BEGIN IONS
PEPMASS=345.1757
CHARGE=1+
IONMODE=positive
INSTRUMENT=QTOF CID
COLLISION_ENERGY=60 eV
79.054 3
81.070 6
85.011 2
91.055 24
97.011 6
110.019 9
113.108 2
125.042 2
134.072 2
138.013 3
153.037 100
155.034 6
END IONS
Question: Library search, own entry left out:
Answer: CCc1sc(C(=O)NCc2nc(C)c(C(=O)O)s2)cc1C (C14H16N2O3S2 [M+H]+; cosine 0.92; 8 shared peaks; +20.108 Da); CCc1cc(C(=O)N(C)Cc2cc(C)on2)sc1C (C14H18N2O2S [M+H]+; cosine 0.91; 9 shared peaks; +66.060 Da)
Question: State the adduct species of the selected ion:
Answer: [M+H]+
Question: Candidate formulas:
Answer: C16H31Cl2FO2 (-0.3 ppm), C23H21FN2 (-1.3 ppm), C12H26F2N4O3S (-2.7 ppm), C18H24N4OS (+3.9 ppm), C10H20N10O4 (+4.4 ppm); 49 CHNOPSFCl formulas within 10 ppm
Question: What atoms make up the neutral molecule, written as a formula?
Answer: C18H24N4OS
Question: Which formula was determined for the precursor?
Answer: C18H25N4OS+
Question: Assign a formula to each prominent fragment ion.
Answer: 153.037 C8H9OS+; 110.019 C6H6S+; 97.011 C5H5S+
Question: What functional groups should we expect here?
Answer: amide, thiophene
Question: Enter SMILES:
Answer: CCc1cc(C(=O)N2CCCN(c3ccc(C)nn3)CC2)sc1C
Question: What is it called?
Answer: 1-(4-ethyl-5-methylthiophene-2-carbonyl)-4-(6-methylpyridazin-3-yl)-1,4-diazepane
